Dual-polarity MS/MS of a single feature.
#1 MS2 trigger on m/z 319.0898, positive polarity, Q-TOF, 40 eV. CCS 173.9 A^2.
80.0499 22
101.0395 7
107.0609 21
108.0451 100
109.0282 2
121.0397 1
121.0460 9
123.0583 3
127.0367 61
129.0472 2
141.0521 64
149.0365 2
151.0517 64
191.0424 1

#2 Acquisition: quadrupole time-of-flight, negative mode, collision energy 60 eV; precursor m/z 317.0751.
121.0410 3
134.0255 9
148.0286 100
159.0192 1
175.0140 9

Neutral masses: 318.0825 from 319.0898 as [M+H]+, 318.0824 from 317.0751 as [M-H]-.
1. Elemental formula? C16H12F2N2O3
2. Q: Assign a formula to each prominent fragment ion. from the [M-H]- precursor, 175.0140 C8H3N2O3-
3. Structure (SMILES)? C(Cc1ccc(F)c(F)c1)C(=O)Nc1ccc2oc(=O)[nH]c2c1
